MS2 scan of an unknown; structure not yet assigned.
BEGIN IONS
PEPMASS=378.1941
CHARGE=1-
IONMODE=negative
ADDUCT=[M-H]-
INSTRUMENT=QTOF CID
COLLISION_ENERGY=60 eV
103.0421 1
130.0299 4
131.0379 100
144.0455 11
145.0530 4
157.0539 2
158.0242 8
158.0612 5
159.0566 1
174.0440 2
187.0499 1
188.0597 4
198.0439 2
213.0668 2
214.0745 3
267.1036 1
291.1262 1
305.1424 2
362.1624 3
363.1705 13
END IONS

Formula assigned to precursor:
C21H24N5O2-
Note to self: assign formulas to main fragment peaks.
363.1705 C20H21N5O2-; 158.0612 C10H8NO-; 158.0242 C9H4NO2-; 144.0455 C9H6NO-; 130.0299 C8H4NO-
How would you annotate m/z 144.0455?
C9H6NO-
What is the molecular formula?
C21H25N5O2
Contained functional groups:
amide; methoxy; benzene ring; indole; piperidine
Enter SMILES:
COc1ccc2[nH]c(C(=O)N3CCC(c4nnc5n4CCCC5)CC3)cc2c1
